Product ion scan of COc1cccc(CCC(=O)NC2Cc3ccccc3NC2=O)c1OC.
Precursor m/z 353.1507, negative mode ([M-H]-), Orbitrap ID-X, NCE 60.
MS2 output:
+++ [>30%]: m/z 106.0653, 161.0707
++ [5-30%]: m/z 144.0448 [C9H6NO-]
